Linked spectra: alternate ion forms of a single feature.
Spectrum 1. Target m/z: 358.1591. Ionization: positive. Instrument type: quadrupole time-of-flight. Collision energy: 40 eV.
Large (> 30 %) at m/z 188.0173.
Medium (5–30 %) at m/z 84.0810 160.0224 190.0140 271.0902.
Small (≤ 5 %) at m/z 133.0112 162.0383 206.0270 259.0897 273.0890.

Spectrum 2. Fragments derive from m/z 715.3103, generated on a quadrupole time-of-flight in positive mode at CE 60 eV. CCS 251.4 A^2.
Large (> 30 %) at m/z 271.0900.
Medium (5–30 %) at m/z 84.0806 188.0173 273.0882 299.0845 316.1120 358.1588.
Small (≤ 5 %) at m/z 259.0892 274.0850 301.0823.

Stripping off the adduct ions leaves 357.1518 from 358.1591 as [M+H]+, 357.1515 from 715.3103 as [2M+H]+.
Q: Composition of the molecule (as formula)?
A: C19H23N3O2S
Q: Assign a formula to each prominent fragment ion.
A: from the [2M+H]+ precursor, 271.0900 C15H15N2OS+, 188.0173 C10H6NOS+, 84.0806 C5H10N+
Q: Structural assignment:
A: N1(C(=O)c2nc(-c3ccccc3)cs2)CC(=O)N(C(C)C)C(C)(C)C1
